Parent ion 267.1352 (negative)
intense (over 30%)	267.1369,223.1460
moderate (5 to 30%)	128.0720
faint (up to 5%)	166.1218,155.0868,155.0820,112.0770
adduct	[M-H]-
formula	C13H20N2O4
neutral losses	CO2 (carbon dioxide) to 223.1460
smiles	CN1CCC(C(=O)N2CCCC(C(=O)O)C2)CC1=O
instrument	Bruker timsTOF Pro 2
collision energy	20 eV
ccs	166.9
